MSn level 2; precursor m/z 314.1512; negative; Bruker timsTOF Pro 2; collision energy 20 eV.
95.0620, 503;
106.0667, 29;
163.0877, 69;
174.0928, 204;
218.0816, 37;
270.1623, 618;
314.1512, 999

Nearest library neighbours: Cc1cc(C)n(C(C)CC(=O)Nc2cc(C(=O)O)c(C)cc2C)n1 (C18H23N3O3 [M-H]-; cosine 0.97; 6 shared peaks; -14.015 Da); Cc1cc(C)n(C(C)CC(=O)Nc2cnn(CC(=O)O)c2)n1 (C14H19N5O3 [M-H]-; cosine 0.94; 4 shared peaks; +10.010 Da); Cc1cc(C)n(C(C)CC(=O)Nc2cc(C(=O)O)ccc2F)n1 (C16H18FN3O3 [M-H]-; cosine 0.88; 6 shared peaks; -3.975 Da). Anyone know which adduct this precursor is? [M-H]-. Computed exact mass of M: 315.1583. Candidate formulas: C8H23FN7O3P (+0.2 ppm), C9H23ClFN7O2 (-0.3 ppm), C17H21N3O3 (+0.6 ppm), C11H22N7O2P (+3.9 ppm), C17H24ClF2N (+6.2 ppm); 34 CHNOPSFCl formulas within 10 ppm. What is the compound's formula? C17H21N3O3. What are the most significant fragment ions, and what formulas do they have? 270.1623 C16H20N3O-; 218.0816 C12H12NO3-; 174.0928 C11H12NO-; 163.0877 C9H11N2O-; 95.0620 C5H7N2-. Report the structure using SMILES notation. Cc1cc(C)n(C(C)CC(=O)Nc2ccc(C(=O)O)c(C)c2)n1. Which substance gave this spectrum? 4-[3-(3,5-dimethyl-1H-pyrazol-1-yl)butanamido]-2-methylbenzoic acid.
